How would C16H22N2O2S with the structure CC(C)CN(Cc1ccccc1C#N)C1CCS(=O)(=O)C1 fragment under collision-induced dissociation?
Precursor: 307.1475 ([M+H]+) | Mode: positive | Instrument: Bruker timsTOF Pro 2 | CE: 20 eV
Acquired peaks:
Faint (0-5%)	119.0164	253.0842
Moderate (5-30%)	133.0766	189.1394	190.0903	227.1546
Intense (30-100%)	116.0499	251.0855	307.1479
CCS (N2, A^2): 167.9
